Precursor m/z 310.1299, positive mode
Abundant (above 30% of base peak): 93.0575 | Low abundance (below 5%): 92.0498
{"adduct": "[M+H]+", "formula": "C16H15N5O2", "fragments": "93.0575 C6H7N+", "smiles": "Cn1nncc1C(=O)Nc1ccc(OCc2ccncc2)cc1", "instrument": "Orbitrap ID-X", "collision_energy": "NCE 60%"}
